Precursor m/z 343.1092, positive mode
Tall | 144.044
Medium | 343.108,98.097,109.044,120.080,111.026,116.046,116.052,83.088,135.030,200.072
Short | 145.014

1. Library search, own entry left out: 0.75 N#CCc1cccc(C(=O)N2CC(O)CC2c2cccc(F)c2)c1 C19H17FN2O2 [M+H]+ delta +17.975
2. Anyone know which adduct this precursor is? [M+Na]+
3. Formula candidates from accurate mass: C10H19F3N2O6 (+1.4 ppm), C16H20N2O3S (+1.6 ppm), C18H18F2O3 (-7.6 ppm); 55 CHNOPSFCl formulas within 10 ppm
4. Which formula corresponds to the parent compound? C16H20N2O3S
5. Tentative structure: CN(C(=O)c1cccc2cc[nH]c12)C1CCCC1S(C)(=O)=O
6. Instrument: Bruker timsTOF Pro 2
7. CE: 40 eV
8. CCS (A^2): 176.5
